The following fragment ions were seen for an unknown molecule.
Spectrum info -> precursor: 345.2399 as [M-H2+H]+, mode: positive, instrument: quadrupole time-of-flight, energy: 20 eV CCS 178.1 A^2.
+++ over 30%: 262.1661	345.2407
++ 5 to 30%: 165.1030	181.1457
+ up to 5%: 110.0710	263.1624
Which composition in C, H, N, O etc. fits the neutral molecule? C18H30N6O
Structure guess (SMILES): CC(C)C(NC(=O)NC1CCN(CC2CC2)C1)c1nnc2n1CCC2
